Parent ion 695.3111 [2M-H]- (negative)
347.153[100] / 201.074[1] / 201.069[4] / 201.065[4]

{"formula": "C20H20N4O2", "fragments": "347.153 C20H19N4O2-, 201.069 C11H9N2O2-", "smiles": "Cc1[nH]c(=O)c(C#N)c(C)c1CCC(=O)Nc1ccc2ccn(C)c2c1", "instrument": "Bruker timsTOF Pro 2", "collision_energy": "40 eV", "ccs": "246.7"}
